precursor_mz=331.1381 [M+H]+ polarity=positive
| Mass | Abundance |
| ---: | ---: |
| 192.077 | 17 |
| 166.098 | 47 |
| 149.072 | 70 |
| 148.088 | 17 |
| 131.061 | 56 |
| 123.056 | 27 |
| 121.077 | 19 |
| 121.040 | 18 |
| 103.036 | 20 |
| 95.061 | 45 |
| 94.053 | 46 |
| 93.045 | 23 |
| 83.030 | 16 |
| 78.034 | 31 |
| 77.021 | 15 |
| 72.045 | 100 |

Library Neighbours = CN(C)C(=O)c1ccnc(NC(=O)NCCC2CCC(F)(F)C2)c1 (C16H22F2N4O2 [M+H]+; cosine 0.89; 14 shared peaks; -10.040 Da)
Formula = C14H17F3N4O2
Fragments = 123.056 C6H7N2O+, 103.036 C5H5F2+, 95.061 C5H7N2+, 78.034 C5H4N+, 72.045 C3H6NO+
Groups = amide; urea; pyridine; trifluoromethyl
Smiles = CN(C)C(=O)c1ccnc(NC(=O)NCC2CC2C(F)(F)F)c1
Instrument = Bruker timsTOF Pro 2
Collision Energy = 60 eV
Ccs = 181.5
